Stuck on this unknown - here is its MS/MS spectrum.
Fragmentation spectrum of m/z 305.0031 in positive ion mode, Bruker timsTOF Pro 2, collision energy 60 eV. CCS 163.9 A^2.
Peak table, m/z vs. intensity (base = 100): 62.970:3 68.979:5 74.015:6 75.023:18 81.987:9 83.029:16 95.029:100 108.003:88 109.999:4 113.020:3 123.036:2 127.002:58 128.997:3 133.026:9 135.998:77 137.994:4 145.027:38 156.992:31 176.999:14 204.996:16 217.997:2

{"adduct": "[M+H]+", "formula": "C11H7F3N2OS2", "smiles": "O=C(Nc1nccs1)c1ccc(SC(F)(F)F)cc1"}
